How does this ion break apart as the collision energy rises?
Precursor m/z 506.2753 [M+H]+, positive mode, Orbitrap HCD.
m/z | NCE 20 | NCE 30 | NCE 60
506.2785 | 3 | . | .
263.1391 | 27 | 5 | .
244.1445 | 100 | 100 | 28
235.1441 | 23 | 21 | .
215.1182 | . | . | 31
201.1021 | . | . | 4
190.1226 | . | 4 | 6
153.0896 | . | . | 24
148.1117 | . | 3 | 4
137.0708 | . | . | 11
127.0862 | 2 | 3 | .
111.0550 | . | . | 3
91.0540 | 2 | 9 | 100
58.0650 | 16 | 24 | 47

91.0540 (C7H7+) becomes the base peak at high energy, while 244.1445 (C14H18N3O+) holds that role at low energy.
Main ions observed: 263.1391 C14H19N2O3+, 244.1445 C14H18N3O+, 235.1441 C13H19N2O2+, 215.1182 C13H15N2O+, 153.0896 C7H11N3O+, 137.0708 C7H9N2O+, 91.0540 C7H7+, 58.0650 C3H8N+. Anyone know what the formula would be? C28H35N5O4. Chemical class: Carboxylic acids and derivatives / Amino acids, peptides, and analogues. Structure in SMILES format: CN1N=C2CCN(C(=O)C(COCc3ccccc3)NC(=O)C(C)(C)N)CC2(Cc2ccccc2)C1=O. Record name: Capromorelin.
